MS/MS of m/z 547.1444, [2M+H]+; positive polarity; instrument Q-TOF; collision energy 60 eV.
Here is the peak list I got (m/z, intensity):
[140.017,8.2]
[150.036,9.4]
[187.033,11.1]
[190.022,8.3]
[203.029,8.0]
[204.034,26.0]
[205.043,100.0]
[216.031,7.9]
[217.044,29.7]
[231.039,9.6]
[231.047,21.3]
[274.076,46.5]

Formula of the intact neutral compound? C12H11N5OS
Structural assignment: Cc1csc2[nH]c(C=Cc3cnnn3C)nc(=O)c12
